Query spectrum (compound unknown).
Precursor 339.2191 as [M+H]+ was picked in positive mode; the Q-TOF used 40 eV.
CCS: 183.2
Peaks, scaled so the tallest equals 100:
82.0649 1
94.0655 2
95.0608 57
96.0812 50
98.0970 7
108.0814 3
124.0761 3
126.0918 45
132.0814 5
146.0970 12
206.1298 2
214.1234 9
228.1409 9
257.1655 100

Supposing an [M+H]+ ion, M works out to 339.2191 - 1.0073 = 338.2118 Da.
My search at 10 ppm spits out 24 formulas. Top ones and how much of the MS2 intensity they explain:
C20H26N4O +3.4 ppm, 97%
C10H24F2N10O +4.6 ppm, 91%
C13H23FN10 +8.0 ppm, 77%
In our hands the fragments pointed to C20H26N4O: +3.4 ppm, RDBE 10.
Candidate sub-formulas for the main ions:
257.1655 C16H21N2O+, loss of C4H6N2
228.1409 C15H18NO+, loss of C5H9N3
214.1234 C14H16NO+, loss of C6H11N3
146.0970 C10H12N+, loss of C10H15N3O
132.0814 C9H10N+, loss of C11H17N3O
126.0918 C7H12NO+, loss of C13H15N3
98.0970 C6H12N+, loss of C14H15N3O
96.0812 C6H10N+, loss of C14H17N3O
95.0608 C5H7N2+, loss of C15H20N2O
Cleavage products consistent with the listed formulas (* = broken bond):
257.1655 *CN1CCC(C(=O)N2c3ccccc3CC2C)CC1
228.1409 *CCC(CC*)C(=O)N1c2ccccc2CC1C
132.0814 *N1c2ccccc2CC1C
126.0918 *CN1CCC(C(*)=O)CC1
Compound: CC1Cc2ccccc2N1C(=O)C1CCN(Cc2nccn2C)CC1; Formula: C20H26N4O
